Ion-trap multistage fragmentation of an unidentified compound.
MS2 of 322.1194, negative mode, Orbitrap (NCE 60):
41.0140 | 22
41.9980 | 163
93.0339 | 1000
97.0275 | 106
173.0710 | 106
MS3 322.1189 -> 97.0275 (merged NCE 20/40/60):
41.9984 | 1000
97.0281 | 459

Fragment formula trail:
C18H16N3O3- -(C15H13O2)-> C3H3N3O-
Q: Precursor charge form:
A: [M-H]-
Q: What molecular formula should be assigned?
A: C18H17N3O3
Q: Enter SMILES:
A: O=C(CCc1ccccc1)Nc1nnc(COc2ccccc2)o1
